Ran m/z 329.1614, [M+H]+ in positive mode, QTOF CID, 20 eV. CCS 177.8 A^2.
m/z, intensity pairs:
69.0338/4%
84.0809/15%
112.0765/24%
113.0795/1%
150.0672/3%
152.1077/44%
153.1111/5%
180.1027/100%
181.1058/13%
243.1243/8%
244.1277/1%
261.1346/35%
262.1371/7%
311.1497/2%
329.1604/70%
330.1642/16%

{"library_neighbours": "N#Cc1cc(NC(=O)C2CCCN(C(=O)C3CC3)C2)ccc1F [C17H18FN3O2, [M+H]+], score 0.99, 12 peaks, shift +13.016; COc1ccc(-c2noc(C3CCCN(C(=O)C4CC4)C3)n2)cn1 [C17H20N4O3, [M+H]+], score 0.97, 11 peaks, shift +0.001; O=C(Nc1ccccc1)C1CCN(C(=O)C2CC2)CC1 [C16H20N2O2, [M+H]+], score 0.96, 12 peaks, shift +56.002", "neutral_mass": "328.1535", "candidate_formulas": "C14H21FN4O4 (-1.7 ppm), C17H20N4O3 (+1.8 ppm), C17H20F4N2 (-6.5 ppm), C13H26ClFN2O4 (-7.3 ppm), C10H25FN6OS2 (+7.9 ppm); 45 CHNOPSFCl formulas within 10 ppm", "formula": "C17H20N4O3", "fragments": "261.1346 C13H17N4O2+, 243.1243 C13H15N4O+, 180.1027 C10H14NO2+, 152.1077 C9H14NO+, 112.0765 C6H10NO+, 84.0809 C5H10N+, 69.0338 C4H5O+", "smiles": "Cc1noc2ncc(NC(=O)C3CCCN(C(=O)C4CC4)C3)cc12"}
